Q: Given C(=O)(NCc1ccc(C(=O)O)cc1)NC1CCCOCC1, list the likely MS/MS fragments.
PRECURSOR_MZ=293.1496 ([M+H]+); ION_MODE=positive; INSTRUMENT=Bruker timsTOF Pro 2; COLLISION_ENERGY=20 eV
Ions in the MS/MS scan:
high [> 30 %]: 116.108 [C6H14NO+], 99.081 [C6H11O+], 81.071 [C6H9+]. mid [5–30 %]: 293.150 [C15H21N2O4+], 195.077 [C9H11N2O3+]. low [≤ 5 %]: 135.044 [C8H7O2+], 152.071 [C8H10NO2+], 79.055 [C6H7+].
